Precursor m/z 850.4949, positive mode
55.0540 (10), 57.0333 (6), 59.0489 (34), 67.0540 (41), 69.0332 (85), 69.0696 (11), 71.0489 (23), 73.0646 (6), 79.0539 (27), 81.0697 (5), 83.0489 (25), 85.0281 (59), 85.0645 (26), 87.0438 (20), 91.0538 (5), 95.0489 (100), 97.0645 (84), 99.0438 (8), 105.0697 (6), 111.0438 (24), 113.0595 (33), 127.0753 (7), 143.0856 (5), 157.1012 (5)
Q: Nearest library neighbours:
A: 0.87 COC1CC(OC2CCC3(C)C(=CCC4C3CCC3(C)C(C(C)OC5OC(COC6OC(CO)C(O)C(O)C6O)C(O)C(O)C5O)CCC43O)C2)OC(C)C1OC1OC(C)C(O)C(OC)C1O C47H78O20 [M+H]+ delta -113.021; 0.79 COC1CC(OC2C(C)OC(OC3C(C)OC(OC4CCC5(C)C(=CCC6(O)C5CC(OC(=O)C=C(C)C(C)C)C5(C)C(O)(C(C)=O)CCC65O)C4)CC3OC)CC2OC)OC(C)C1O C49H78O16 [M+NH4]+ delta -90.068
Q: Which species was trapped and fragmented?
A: [M+NH4]+
Q: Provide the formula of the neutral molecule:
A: C45H68O14
Q: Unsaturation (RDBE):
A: 12
Q: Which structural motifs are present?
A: ester, ketone, alcohol, methoxy, epoxide, steroid-type tetracycle
Q: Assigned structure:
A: CC=C(C)C(=O)OC1C2C3(C)CCC(OC4CC(OC)C(OC5OC(C)C(O)C(OC)C5O)C(C)O4)CC3CCC23OC32CCC(C(C)=O)C2(C)C1OC(=O)C(C)=CC
Q: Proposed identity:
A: Marsdenoside B
Q: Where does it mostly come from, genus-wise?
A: Marsdenia
Q: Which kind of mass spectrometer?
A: Orbitrap ID-X
Q: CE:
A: NCE 60%
